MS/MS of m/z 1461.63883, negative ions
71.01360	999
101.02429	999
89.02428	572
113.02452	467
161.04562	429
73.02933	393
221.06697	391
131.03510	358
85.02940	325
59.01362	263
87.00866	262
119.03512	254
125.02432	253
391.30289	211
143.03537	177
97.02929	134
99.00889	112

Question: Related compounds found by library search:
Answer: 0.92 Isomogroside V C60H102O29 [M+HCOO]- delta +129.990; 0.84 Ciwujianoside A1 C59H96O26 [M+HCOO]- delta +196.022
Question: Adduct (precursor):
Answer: [M+HCOO]-
Question: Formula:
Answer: C64H104O34
Question: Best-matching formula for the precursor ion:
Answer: C65H105O36-
Question: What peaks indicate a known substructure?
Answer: 113.02452 = hexuronic-acid or hexose ring fragment; 59.01362 = acetate or sugar cross-ring ion
Question: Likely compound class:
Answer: Lipids and lipid-like molecules > Prenol lipids
Question: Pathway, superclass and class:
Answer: Terpenoids > Triterpenoids
Question: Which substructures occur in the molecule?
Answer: ester, alcohol, glycoside
Question: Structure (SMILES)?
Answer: CC1OC(OC2C(OC(=O)C34CCC(C)(C)CC3C3=CCC5C6(C)CC(O)C(OC7OC(COC8OC(COC9OC(CO)C(O)C(O)C9O)C(O)C(O)C8O)C(O)C(O)C7O)C(CO)(CO)C6CCC5(C)C3(C)CC4O)OCC(O)C2O)C(O)C(O)C1OC1OCC(O)C(O)C1O
Question: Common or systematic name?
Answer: Deapi-platycoside E
Question: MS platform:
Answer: Orbitrap ID-X
Question: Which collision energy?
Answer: NCE 15/20/60 merged
